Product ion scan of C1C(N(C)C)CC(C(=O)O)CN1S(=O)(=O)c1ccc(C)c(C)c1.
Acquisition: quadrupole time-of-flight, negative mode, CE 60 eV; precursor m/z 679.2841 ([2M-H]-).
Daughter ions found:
295.1484/100 "C15H23N2O2S-"; 250.0907/35 "C13H16NO2S-"; 169.0328/15 "C8H9O2S-"; 339.1375/5 "C16H23N2O4S-"
Collision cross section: 245.8
